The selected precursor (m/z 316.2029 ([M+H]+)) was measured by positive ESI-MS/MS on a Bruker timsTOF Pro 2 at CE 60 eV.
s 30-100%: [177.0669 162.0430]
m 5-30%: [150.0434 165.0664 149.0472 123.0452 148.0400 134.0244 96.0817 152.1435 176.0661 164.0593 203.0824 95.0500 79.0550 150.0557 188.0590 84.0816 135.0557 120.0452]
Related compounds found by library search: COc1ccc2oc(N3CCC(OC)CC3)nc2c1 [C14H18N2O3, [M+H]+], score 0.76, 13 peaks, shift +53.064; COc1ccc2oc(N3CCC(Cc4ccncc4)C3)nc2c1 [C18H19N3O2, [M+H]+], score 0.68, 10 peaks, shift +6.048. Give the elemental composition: C18H25N3O2. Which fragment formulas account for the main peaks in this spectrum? 177.0669 C9H9N2O2+; 165.0664 C8H9N2O2+; 162.0430 C8H6N2O2+; 150.0434 C7H6N2O2+; 149.0472 C8H7NO2+. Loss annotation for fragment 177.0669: C9H17N. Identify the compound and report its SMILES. COc1ccc2oc(N3CCC(C4CCCNC4)CC3)nc2c1.
